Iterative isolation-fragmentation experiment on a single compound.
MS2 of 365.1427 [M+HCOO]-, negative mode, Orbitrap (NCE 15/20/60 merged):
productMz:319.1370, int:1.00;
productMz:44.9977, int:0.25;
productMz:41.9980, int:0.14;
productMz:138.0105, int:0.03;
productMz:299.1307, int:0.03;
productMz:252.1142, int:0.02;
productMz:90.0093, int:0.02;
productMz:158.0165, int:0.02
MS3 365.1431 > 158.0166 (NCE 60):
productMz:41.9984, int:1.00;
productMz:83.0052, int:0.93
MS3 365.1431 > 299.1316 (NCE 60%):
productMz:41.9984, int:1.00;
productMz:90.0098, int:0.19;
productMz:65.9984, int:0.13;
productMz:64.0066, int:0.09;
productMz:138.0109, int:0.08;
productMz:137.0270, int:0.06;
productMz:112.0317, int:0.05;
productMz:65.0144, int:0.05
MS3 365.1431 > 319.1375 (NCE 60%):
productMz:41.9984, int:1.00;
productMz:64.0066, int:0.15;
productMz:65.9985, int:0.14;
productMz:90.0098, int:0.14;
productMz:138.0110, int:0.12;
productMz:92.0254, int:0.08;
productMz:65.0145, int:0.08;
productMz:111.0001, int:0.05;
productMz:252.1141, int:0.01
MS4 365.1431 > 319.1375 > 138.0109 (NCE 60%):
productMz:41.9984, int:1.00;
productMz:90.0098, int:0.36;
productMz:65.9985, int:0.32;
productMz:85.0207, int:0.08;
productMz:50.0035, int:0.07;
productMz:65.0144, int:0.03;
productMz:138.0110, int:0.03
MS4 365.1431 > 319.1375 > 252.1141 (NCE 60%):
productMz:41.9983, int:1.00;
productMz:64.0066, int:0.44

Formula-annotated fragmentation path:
C17H19F2N4O3- -(C12H17NO2)-> C5H2F2N3O-
C17H19F2N4O3- -(CH3FO2)-> C16H16FN4O-
C17H19F2N4O3- -(CH2O2)-> C16H17F2N4O- -(C11H16FN)-> C5HFN3O-
C17H19F2N4O3- -(CH2O2)-> C16H17F2N4O- -(CH3F2N)-> C15H14N3O-
Composition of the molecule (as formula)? C16H18F2N4O
Putative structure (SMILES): Cc1ccccc1CC1CN(C(=O)Nc2cnn(C(F)F)c2)C1
